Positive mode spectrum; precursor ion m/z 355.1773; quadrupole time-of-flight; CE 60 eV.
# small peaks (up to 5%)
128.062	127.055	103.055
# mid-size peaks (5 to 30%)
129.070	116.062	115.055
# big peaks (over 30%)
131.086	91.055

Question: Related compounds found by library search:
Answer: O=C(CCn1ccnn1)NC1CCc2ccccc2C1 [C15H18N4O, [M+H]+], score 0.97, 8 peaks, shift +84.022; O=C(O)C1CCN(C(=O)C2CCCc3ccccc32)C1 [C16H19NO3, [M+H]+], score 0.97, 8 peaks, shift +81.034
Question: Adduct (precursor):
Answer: [M+H]+
Question: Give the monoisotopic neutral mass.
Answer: 354.1692
Question: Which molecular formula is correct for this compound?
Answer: C19H22N4O3
Question: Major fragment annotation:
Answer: 131.086 C10H11+, 129.070 C10H9+, 128.062 C10H8+, 116.062 C9H8+, 115.055 C9H7+, 91.055 C7H7+
Question: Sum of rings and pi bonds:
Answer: 11
Question: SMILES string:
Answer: c1ccc(C2(C(=O)N3CC4COCC4(c4nnc(N)o4)C3)CC2)c(C)c1
